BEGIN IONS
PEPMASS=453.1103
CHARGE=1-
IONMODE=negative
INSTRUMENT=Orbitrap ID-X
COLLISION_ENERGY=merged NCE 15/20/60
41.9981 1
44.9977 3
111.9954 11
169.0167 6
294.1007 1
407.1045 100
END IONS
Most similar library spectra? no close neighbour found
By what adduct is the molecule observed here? [M+HCOO]-
Neutral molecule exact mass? 408.1120
Candidate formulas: C19H22Cl2N4O2 (+0.3 ppm), C15H14F2N8O4 (+3.7 ppm), C11H19F3N4O9 (+4.1 ppm), C14H30ClO7PS (-4.3 ppm); 105 CHNOPSFCl formulas within 5 ppm
Neutral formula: C19H22Cl2N4O2
Identify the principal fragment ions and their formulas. 407.1045 C19H21Cl2N4O2-, 169.0167 C7H6ClN2O-, 111.9954 C5H3ClN-
Losses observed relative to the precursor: CH2O2 (formic acid from the adduct) to 407.1045
What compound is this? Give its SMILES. CN(CC(CC(C)C)NC(=O)c1ccncc1Cl)C(=O)c1ccncc1Cl
